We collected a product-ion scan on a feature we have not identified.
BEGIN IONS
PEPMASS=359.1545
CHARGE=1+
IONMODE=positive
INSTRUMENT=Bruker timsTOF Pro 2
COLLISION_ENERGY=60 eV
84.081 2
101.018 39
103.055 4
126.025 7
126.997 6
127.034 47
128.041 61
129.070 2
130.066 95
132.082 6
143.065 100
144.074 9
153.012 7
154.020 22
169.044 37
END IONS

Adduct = [M+H]+
Precursor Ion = C18H23N4O2S+
Formula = C18H22N4O2S
Groups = alcohol, urea, benzene ring, indole, thiazole
Name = 1-[1-hydroxy-3-(1H-indol-3-yl)propan-2-yl]-3-[5-(propan-2-yl)-1,3-thiazol-2-yl]urea
Smiles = c1(CC(CO)NC(=O)Nc2ncc(C(C)C)s2)c[nH]c2ccccc12
